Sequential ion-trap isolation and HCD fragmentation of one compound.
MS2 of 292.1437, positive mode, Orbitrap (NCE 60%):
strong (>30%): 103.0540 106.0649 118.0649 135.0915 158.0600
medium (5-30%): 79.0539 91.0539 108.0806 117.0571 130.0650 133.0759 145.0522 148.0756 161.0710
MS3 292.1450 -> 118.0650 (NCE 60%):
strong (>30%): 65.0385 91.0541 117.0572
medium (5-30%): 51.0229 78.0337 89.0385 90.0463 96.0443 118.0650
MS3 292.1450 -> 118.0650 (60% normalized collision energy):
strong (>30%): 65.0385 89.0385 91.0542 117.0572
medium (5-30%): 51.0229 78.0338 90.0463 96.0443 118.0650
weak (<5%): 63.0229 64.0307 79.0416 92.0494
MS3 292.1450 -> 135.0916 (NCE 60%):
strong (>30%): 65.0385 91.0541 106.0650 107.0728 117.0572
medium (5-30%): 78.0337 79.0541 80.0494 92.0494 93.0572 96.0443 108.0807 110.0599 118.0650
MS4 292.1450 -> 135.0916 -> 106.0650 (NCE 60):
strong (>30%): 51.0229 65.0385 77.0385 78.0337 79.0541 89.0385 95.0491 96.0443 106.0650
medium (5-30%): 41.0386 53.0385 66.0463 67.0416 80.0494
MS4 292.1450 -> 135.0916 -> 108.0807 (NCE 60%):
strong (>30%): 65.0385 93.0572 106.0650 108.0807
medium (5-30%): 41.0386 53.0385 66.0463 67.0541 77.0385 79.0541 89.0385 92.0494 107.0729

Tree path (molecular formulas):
C18H18N3O+ -(C10H10N2O)-> C8H8N+
C18H18N3O+ -(C10H10N2O)-> C8H8N+
C18H18N3O+ -(C10H7NO)-> C8H11N2+ -(CH3N)-> C7H8N+
C18H18N3O+ -(C10H7NO)-> C8H11N2+ -(CHN)-> C7H10N+
Adduct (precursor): [M+H]+. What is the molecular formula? C18H17N3O. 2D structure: c12ncccc1CN(C(=O)c1cc3cccc(C)c3[nH]1)CC2.
